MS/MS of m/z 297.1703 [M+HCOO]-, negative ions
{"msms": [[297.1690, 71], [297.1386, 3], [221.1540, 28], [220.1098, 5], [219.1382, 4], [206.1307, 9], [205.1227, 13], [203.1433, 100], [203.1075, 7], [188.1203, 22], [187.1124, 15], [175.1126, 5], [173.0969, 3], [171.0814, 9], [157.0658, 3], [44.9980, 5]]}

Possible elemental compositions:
C13H26F2S (-0.9 ppm), C15H24O3 (-1.8 ppm), C9H25N4O2P (+2.3 ppm), C8H21FN6O2 (+4.3 ppm); 6 CHNOPSFCl formulas within 5 ppm
What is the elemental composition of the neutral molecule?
C15H24O3
Annotated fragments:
221.1540 C14H21O2-; 205.1227 C13H17O2-; 203.1433 C14H19O-; 188.1203 C13H16O-; 187.1124 C13H15O-
Superclass/class:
Organooxygen compounds / Carbonyl compounds
Inferred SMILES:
CC1=CC(=O)C2C(C)(C)CC(O)CC2(C)C1CO
Name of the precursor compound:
2alpha,11-dihydroxy-6-oxodrim-7-ene
source_family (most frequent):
Trichocomaceae
Which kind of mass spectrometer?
Orbitrap ID-X, MSn scans merged into one pseudo-MS2
CE:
stepped or merged NCE 20/40/45/60
